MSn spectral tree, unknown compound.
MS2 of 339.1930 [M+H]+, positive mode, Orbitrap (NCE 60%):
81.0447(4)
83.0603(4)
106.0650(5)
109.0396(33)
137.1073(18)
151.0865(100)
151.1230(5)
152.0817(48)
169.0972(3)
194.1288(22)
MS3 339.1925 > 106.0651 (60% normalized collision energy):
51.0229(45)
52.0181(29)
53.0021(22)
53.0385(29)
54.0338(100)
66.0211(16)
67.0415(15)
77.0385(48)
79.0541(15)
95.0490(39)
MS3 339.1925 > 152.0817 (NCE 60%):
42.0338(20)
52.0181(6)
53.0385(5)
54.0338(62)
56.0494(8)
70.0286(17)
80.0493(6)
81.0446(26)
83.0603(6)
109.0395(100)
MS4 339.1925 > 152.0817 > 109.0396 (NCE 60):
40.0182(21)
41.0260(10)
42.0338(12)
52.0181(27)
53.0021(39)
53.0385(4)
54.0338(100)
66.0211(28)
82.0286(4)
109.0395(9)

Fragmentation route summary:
C18H23N6O+ -(C11H15N5O)-> C7H8N+
C18H23N6O+ -(C11H13N3)-> C7H10N3O+ -(C2H5N)-> C5H5N2O+
Assigned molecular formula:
C18H22N6O
Proposed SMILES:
CC(C)c1cc(C(=O)NCCn2cc(-c3ccccc3)nn2)n(C)n1
